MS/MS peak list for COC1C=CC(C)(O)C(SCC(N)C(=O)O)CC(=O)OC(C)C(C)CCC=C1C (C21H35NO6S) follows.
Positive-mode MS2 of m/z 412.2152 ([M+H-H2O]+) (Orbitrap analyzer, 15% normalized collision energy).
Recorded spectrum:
5–30 %: 195.102,217.159,231.174 [C16H23O+],412.215 [C21H34NO5S+] | > 30 %: 259.169 [C17H23O2+],291.196 [C18H27O3+],380.190 [C20H30NO4S+]
